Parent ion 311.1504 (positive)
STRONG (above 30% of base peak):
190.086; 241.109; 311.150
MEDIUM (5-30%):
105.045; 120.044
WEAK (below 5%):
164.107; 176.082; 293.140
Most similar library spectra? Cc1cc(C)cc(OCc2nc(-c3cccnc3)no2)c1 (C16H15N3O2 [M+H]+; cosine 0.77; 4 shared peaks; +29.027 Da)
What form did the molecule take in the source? [M+H]+
Formula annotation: C17H18N4O2
Structure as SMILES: C(CC)C(=O)Nc1ccc(C(=O)NN=Cc2cccnc2)cc1
Which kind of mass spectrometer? Orbitrap ID-X
Collision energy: 20% (normalized)
